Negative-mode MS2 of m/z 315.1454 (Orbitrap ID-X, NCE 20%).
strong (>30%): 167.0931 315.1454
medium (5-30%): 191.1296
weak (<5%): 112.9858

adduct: [M-H]-
formula: C16H20N4O3
smiles: Cc1ccc(CC(=O)N2CCCC(c3n[nH]c(=O)[nH]3)C2)cc1O
